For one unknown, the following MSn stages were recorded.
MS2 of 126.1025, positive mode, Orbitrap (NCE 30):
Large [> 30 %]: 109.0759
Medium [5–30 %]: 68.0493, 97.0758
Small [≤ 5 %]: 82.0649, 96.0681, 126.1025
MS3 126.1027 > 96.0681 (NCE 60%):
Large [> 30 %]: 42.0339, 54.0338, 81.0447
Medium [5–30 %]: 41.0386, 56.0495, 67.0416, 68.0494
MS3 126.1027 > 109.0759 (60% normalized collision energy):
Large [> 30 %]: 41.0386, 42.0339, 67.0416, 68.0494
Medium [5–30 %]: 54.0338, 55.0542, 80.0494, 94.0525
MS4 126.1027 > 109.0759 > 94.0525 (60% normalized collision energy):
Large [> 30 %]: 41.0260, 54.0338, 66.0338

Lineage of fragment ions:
C6H12N3+ -(CH4N)-> C5H8N2+
C6H12N3+ -(H3N)-> C6H9N2+ -(CH3)-> C5H6N2+
State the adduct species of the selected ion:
[M+H]+
Formula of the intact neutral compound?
C6H11N3
Enter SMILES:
Cn1cnc(CCN)c1
Chemical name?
1-Methylhistamine
